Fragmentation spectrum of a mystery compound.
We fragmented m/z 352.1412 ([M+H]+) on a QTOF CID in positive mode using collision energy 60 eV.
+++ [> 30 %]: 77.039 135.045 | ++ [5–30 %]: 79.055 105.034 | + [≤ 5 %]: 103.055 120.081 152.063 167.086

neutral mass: 351.1331
precursor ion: C18H18N5O3+
fragments: 135.045 C8H7O2+; 105.034 C7H5O+; 103.055 C8H7+; 79.055 C6H7+; 77.039 C6H5+
formula: C18H17N5O3
smiles: c1nnnn1C(Cc1ccccc1)C(=O)NCc1ccc2c(c1)OCO2
